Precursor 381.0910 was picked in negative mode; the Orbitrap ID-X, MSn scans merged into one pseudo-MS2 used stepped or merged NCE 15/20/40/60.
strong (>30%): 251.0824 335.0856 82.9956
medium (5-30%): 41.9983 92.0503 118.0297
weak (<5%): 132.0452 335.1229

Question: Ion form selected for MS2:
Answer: [M+HCOO]-
Question: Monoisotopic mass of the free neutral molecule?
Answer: 336.0932
Question: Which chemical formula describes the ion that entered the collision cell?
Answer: C20H17N2O4S-
Question: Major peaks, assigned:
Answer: 335.0856 C19H15N2O2S-; 251.0824 C15H11N2O2-; 82.9956 C4H3S-
Question: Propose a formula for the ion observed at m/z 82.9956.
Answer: C4H3S-
Question: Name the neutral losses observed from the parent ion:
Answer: CH2O2 (formic acid from the adduct) to 335.0856
Question: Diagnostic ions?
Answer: 41.9983 = cyanate
Question: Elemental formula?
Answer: C19H16N2O2S
Question: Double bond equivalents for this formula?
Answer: 13
Question: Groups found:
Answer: amide, benzene ring, thiophene
Question: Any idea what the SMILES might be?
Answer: Cc1cccc(NC(=O)c2cccc(NC(=O)c3cccs3)c2)c1
